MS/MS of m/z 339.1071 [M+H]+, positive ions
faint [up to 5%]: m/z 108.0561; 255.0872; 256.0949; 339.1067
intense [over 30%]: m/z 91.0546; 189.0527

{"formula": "C15H13F3N4O2", "precursor_ion": "C15H14F3N4O2+", "fragments": "255.0872 C13H11N4O2+; 189.0527 C9H8F3O+; 91.0546 C7H7+", "smiles": "Cn1ncc2c(=O)n(Cc3ccccc3OCC(F)(F)F)cnc21", "instrument": "Bruker timsTOF Pro 2", "collision_energy": "40 eV", "ccs": "170.6"}
